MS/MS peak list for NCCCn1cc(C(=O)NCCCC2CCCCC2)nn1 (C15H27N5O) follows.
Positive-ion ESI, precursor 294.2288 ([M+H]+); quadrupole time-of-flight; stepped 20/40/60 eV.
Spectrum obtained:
# +++ (above 30% of base peak)
125.072 266.224
# ++ (5-30%)
97.077 124.088 142.160 [C9H20N+] 277.203 [C15H25N4O+] 294.230 [C15H28N5O+]
# + (below 5%)
83.086 [C6H11+] 99.092 180.139
Ion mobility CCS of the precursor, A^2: 194.7
